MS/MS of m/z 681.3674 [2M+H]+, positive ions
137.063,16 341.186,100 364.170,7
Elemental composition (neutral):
C20H24N2O3
What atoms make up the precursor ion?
C40H49N4O6+
For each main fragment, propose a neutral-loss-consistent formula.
341.186 C20H25N2O3+
Which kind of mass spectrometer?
Bruker timsTOF Pro 2
CE:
stepped 20/40/60 eV
Collision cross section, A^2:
242.4
